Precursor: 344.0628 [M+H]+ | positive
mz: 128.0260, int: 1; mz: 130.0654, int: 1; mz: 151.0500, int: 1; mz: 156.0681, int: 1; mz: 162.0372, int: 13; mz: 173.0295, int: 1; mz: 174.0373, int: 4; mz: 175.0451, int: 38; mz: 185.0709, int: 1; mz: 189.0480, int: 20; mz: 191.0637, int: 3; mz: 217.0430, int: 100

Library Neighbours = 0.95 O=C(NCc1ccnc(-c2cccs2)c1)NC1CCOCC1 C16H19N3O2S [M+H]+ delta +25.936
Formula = C17H14ClN3OS
Precursor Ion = C17H15ClN3OS+
Fragments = 217.0430 C11H9N2OS+, 189.0480 C10H9N2S+, 175.0451 C10H9NS+, 174.0373 C10H8NS+, 162.0372 C9H8NS+
Smiles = c1ccc(NC(=O)NCc2ccnc(-c3cccs3)c2)c(Cl)c1
Instrument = Orbitrap ID-X
Collision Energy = NCE 60%
